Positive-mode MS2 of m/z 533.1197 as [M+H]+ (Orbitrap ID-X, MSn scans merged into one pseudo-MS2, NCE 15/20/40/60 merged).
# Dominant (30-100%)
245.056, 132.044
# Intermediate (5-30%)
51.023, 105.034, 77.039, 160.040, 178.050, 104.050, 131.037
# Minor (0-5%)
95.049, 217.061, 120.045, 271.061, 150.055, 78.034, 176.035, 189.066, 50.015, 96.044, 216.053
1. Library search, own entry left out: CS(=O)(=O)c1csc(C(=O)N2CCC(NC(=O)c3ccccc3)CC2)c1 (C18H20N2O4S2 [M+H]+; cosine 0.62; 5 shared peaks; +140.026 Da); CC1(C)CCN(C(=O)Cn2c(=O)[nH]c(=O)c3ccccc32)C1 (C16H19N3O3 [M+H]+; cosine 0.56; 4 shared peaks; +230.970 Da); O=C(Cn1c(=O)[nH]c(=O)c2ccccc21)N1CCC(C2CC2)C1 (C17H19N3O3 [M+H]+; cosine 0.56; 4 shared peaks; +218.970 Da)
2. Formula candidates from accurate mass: C27H20N2O10 (+1.2 ppm), C17H19ClF2N10O6 (-4.0 ppm), C20H17FN8O9 (+4.1 ppm); 332 CHNOPSFCl formulas within 5 ppm
3. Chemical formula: C27H20N2O10
4. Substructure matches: ester, lactam, imide, aldehyde, phenol, methoxy, benzene ring
5. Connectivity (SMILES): COc1ccc(C(=O)OC2C=COC=C3C=C4C(=O)N(C)C(=O)C(=O)N4C32)cc1Oc1cc(C=O)ccc1O
6. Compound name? Dethiosecoemestrin
7. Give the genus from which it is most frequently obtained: Aspergillus
